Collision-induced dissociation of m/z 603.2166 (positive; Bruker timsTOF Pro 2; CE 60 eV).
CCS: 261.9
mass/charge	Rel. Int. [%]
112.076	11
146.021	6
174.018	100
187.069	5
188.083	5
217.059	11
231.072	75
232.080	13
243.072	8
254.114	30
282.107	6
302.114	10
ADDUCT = [2M+H]+
FORMULA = C13H14F3N3O2
FRAGMENTS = 146.021 C6H3F3N+, 112.076 C6H10NO+
SMILES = CC1C(=O)N(C)CCN1C(=O)c1cccnc1C(F)(F)F
